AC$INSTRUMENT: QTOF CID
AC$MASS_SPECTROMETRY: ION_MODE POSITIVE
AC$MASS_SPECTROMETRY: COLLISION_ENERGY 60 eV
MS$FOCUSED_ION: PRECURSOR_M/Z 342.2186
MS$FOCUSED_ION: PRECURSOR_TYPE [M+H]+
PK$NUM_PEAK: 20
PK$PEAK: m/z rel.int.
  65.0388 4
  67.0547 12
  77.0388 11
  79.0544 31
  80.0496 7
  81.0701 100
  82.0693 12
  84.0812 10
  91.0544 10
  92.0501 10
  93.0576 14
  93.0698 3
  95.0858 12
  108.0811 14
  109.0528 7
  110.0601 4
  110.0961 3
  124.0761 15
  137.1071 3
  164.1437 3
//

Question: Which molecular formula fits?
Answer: C20H27N3O2
Question: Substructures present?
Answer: amide; methoxy; aniline nitrogen; nitrile; benzene ring; piperidine
Question: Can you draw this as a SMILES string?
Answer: COc1cccc(NC2CCN(C(=O)C3(C#N)CCCCC3)CC2)c1
